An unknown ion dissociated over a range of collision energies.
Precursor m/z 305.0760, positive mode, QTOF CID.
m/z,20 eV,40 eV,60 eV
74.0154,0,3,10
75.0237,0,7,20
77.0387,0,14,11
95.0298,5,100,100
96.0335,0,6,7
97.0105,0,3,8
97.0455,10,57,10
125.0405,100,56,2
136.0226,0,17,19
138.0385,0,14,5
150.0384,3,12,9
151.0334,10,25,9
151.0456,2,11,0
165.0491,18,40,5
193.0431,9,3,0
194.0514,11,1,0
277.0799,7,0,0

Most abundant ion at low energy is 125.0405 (C7H6FO+); at high energy it is 95.0298 (C6H4F+).
ADDUCT	[M+H]+
FORMULA	C15H13FN2O2S
SMILES	Cc1sc(NC(=O)COc2ccc(F)cc2)c(C#N)c1C
